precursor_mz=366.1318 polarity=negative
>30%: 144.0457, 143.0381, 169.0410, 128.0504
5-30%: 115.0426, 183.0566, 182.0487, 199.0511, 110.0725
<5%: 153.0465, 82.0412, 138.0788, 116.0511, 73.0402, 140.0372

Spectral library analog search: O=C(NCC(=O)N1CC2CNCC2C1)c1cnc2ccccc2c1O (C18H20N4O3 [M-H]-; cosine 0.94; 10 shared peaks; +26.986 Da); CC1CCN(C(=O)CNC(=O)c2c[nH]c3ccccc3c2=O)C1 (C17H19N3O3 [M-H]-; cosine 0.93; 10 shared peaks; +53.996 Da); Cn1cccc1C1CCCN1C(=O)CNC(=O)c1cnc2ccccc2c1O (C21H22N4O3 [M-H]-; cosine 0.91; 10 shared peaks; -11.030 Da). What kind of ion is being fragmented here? [M-H]-. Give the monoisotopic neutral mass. 367.1393. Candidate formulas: C17H17N7O3 (-0.6 ppm), C10H23ClN9O2P (-2.7 ppm), C14H24ClF2N5S (-5.0 ppm), C21H21NO5 (-7.9 ppm); 83 CHNOPSFCl formulas within 10 ppm. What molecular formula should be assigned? C17H17N7O3. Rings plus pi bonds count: 13. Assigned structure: O=C(NCC(=O)N1CCC(c2nn[nH]n2)C1)c1cnc2ccccc2c1O. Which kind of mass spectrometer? Bruker timsTOF Pro 2. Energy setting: 60 eV. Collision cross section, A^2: 180.5.
